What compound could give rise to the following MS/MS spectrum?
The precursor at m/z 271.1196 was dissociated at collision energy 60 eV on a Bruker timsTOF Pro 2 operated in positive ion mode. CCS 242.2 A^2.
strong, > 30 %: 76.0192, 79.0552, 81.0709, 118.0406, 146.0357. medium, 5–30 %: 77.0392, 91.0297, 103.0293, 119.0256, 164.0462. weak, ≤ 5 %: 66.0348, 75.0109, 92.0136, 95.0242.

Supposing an [M+H]+ ion, M works out to 271.1196 - 1.0073 = 270.1123 Da.
Of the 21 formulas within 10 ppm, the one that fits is C14H14N4O2 (+2.4 ppm, RDBE 10).
Going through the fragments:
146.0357 C7H4N3O+, loss of C7H11NO
118.0406 C6H4N3+, loss of C8H11NO2
81.0709 C6H9+, loss of C8H6N4O2
79.0552 C6H7+, loss of C8H8N4O2
77.0392 C6H5+, loss of C8H10N4O2
Annotation: c1c(C(=O)NC2CC3CC3C2)ncc2nc[nH]c(=O)c12, C14H14N4O2
